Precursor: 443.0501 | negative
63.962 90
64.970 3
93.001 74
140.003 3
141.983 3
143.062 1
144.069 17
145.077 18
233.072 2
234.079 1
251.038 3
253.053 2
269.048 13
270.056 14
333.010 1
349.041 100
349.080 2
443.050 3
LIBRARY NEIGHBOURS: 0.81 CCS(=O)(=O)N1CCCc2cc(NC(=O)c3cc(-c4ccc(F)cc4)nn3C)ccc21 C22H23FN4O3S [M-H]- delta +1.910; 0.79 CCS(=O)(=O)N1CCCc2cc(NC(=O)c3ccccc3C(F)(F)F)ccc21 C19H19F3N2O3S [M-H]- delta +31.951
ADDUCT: [M-H]-
FORMULA: C18H21ClN2O5S2
SMILES: CCS(=O)(=O)N1CCCc2cc(NS(=O)(=O)c3cc(Cl)ccc3OC)ccc21
INSTRUMENT: Orbitrap ID-X, MSn scans merged into one pseudo-MS2
COLLISION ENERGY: NCE 20/30/40/60 merged
